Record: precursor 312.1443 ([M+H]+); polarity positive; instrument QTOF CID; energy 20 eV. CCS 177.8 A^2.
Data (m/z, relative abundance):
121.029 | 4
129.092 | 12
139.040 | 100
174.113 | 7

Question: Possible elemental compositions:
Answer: C11H17F4N5O (+0.3 ppm), C15H21NO6 (+0.4 ppm), C9H22FN7S2 (+2.6 ppm), C8H19ClFN9O (-4.8 ppm), C15H22ClN3O2 (-9.7 ppm); 26 CHNOPSFCl formulas within 10 ppm
Question: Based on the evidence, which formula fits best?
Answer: C15H21NO6
Question: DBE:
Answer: 6
Question: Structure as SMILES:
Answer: Cc1oc(CNC(=O)C(C)OCC2CCCO2)cc1C(=O)O
